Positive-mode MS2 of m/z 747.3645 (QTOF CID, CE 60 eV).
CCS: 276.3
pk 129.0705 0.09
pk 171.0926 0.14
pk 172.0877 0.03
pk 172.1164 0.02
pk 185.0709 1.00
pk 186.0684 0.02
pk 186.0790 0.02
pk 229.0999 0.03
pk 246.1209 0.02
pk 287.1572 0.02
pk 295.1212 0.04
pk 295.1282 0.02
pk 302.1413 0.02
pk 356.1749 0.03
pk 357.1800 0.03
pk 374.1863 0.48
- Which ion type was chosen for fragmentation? [2M+H]+
- Elemental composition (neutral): C23H23N3O2
- Which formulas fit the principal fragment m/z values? 374.1863 C23H24N3O2+, 185.0709 C11H9N2O+, 129.0705 C10H9+
- Which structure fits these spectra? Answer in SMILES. Cn1cc(-c2ccc(C(=O)N3CCOC4(CCc5ccccc54)C3)cc2)cn1
- Best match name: 4'-[4-(1-methyl-1H-pyrazol-4-yl)benzoyl]-2,3-dihydrospiro[indene-1,2'-morpholine]
